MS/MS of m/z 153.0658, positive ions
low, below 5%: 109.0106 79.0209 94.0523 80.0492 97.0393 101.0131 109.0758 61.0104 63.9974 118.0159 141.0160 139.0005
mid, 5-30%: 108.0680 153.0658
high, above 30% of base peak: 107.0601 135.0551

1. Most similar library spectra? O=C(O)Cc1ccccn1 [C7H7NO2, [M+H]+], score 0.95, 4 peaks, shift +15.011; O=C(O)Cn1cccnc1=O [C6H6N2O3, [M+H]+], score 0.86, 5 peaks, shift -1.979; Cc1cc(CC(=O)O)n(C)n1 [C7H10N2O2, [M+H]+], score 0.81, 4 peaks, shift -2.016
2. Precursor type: [M+H]+
3. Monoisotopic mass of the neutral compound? 152.0586
4. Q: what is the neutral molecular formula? C7H8N2O2
5. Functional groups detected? carboxylic acid
6. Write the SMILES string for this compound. O=C(O)CCc1cnccn1
7. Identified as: 3-(Pyrazin-2-yl)propanoic acid
8. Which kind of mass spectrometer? Orbitrap ID-X
9. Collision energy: NCE 30
